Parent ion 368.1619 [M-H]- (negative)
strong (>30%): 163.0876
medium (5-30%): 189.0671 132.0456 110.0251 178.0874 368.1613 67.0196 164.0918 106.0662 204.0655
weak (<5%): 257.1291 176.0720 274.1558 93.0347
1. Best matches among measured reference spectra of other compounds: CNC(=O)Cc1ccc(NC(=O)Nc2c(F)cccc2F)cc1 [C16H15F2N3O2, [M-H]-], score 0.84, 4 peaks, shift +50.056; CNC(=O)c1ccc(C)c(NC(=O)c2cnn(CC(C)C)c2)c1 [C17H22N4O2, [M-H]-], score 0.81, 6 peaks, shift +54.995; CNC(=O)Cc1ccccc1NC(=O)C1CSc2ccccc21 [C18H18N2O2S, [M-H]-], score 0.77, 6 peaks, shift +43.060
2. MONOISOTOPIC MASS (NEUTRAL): 369.1689
3. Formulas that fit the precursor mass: C20H23N3O4 (+0.9 ppm), C15H26F3N3O2S (-1.6 ppm), C13H20F5N7 (-2.3 ppm), C17H33ClFNS2 (-9.5 ppm); 66 CHNOPSFCl formulas within 10 ppm
4. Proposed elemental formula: C20H23N3O4
5. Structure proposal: c1(C(=O)NC)ccc(C)c(NC(=O)C2CCN(C(=O)c3ccoc3)CC2)c1
6. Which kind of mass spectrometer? Bruker timsTOF Pro 2
7. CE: 40 eV
8. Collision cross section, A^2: 198.8
